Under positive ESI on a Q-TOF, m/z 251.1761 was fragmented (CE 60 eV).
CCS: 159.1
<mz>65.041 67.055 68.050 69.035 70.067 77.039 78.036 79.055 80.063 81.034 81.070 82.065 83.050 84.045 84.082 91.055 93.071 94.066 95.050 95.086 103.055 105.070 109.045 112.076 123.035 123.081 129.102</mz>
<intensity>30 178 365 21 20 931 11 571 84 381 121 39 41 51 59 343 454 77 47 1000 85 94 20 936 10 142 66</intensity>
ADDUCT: [M+H]+
FORMULA: C14H22N2O2
SMILES: NC(=O)CC1CCN(C(=O)C=C2CCCCC2)C1
NAME: 2-[1-(2-cyclohexylideneacetyl)pyrrolidin-3-yl]acetamide
